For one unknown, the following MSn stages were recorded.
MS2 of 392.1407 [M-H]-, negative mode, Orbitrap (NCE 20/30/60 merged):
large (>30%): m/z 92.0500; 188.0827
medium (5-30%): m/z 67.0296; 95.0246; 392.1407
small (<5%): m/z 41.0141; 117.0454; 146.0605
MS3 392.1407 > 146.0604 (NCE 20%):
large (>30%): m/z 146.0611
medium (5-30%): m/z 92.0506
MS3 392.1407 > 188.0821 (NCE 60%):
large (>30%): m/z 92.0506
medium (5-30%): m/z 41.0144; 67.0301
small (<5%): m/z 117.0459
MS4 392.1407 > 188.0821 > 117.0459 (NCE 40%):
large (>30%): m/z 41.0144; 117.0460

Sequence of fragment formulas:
C17H22N5O4S- -(C8H14N4O3S)-> C9H8NO-
- What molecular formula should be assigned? C17H23N5O4S
- Top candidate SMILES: CC1N=C(C(=O)NCCN2CCS(=O)(=O)CC2)NN(c2ccccc2)C1=O
